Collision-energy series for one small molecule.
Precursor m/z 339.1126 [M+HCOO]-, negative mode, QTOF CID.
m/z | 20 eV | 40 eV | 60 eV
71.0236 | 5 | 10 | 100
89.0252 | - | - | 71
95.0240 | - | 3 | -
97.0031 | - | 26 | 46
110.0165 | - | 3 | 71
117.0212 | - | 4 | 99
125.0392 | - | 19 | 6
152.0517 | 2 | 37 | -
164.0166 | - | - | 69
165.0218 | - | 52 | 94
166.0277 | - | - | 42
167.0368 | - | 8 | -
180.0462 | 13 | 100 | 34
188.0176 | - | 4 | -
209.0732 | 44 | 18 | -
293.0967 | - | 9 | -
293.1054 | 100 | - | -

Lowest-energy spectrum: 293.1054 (C13H14FN4O3-) on top. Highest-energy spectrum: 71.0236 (C2H3N2O-) on top.
formula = C13H15FN4O3
smiles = c1(CNC(=O)NCc2nc(C)no2)cc(F)cc(OC)c1
